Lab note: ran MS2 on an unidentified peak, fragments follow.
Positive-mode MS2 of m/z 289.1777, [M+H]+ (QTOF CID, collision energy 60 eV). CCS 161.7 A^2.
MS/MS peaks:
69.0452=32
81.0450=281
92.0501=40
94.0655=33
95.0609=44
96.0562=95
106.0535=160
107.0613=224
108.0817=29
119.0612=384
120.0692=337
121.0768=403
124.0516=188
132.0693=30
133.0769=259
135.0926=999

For [M+H]+ the neutral molecule weighs 289.1777 - 1.0073 = 288.1704.
Exam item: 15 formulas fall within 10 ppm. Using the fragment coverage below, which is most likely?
C14H20N6O +2.0 ppm, 100%
C11H21FN6O2 -2.0 ppm, 82%
C12H25N4O2P -3.8 ppm, 82%
C13H25ClN4O -4.4 ppm, 15%
C11H24N6OS -9.7 ppm, 81%
Fragment-based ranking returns C14H20N6O; error = +2.0 ppm, RDBE = 8.
Formulas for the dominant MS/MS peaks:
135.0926 C8H11N2+, loss of C6H10N4O
133.0769 C8H9N2+, loss of C6H12N4O
124.0516 C5H6N3O+, loss of C9H15N3
121.0768 C7H9N2+, loss of C7H12N4O
120.0692 C7H8N2+, loss of C7H13N4O
119.0612 C7H7N2+, loss of C7H14N4O
107.0613 C6H7N2+, loss of C8H14N4O
106.0535 C6H6N2+, loss of C8H15N4O
81.0450 C4H5N2+, loss of C10H16N4O
The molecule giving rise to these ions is CN(CC1CCn2ccnc2C1)C(=O)Nc1ccn(C)n1 (C14H20N6O).
